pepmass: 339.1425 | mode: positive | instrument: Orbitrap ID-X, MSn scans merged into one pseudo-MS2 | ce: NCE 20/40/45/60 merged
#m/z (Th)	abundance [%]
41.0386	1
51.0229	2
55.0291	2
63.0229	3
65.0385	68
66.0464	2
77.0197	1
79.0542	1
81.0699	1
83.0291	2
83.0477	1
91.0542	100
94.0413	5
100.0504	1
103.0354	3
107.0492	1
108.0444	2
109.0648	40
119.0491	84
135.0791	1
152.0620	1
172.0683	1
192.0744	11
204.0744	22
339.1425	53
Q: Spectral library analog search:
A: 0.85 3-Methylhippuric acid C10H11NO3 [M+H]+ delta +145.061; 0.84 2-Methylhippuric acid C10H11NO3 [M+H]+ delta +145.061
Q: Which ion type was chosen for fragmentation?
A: [M+H]+
Q: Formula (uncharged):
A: C16H17F3N4O
Q: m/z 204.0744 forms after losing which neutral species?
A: C8H9NO
Q: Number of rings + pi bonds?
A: 9
Q: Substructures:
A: amide, benzene ring, trifluoromethyl
Q: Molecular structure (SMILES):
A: Cc1cccc(C(=O)NCc2nnc3n2CCC(C(F)(F)F)C3)c1
